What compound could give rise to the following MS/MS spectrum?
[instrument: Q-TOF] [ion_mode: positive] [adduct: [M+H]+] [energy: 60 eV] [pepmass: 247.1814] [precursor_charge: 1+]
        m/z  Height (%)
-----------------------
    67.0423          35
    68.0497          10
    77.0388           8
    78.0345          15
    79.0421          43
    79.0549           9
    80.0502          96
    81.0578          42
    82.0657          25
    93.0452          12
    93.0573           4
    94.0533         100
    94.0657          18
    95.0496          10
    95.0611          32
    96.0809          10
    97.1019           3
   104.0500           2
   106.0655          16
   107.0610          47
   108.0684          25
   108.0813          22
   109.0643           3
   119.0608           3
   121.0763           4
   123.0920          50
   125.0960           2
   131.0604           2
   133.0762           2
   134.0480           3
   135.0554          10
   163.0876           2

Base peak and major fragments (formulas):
123.0920 C7H11N2+; 108.0684 C6H8N2+; 107.0610 C6H7N2+; 95.0611 C5H7N2+; 94.0533 C5H6N2+; 80.0502 C5H6N+; 79.0421 C5H5N+; 67.0423 C4H5N+
What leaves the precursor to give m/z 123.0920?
C8H12O
Proposed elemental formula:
C15H22N2O
Number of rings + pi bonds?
6
Output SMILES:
CCN(C(=O)C1C(C)(C)C1(C)C)c1cccnc1
